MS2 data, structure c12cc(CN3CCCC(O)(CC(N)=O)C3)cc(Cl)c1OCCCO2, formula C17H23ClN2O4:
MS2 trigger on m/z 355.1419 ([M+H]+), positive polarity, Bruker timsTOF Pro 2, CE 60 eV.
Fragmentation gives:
169.0059 (100) "C8H6ClO2+"
157.0061 (33) "C7H6ClO2+"
138.9954 (11) "C7H4ClO+"
197.0372 (9) "C10H10ClO2+"
77.0397 (9) "C6H5+"
111.0004 (8) "C6H4Cl+"
113.0161 (6) "C6H6Cl+"
105.0709 (5) "C8H9+"
115.0552 (5) "C9H7+"
133.0657 (3) "C9H9O+"
141.0108 (3) "C7H6ClO+"
75.0239 (3) "C6H3+"
116.0627 (3) "C9H8+"
